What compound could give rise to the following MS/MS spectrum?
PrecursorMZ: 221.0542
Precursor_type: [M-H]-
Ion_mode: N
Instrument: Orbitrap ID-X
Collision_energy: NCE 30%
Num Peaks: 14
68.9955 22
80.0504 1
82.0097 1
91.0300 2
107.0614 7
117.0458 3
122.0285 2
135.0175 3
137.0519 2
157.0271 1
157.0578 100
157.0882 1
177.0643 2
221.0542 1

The [M-H]- assignment implies a neutral mass of 221.0542 + 1.0073 = 222.0615 Da.
Within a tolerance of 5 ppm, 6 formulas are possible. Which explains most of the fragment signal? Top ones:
C8H9F3N2O2 -0.6 ppm, 98%
C6H14N4OS2 +2.6 ppm, 5%
C9H13F2O2P -2.9 ppm, 6%
C11H8F2N2O +4.5 ppm, 81%
The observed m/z 68.9955 matches CF3-, which is contained in C8H9F3N2O2 and absent from C11H8F2N2O.
Since C8H9F3N2O2 explains more fragment intensity than any rival, it was chosen (-0.6 ppm, RDBE 4).
Explained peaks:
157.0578 C7H7F2N2-, loss of CHFO2
107.0614 C6H7N2-, loss of C2HF3O2
68.9955 CF3-, loss of C7H8N2O2
Likely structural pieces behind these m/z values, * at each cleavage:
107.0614 *c1ccn(C(*)CC)n1
68.9955 *C(F)(F)F
Everything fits CCC(C(=O)O)n1ccc(C(F)(F)F)n1, a C8H9F3N2O2 molecule.
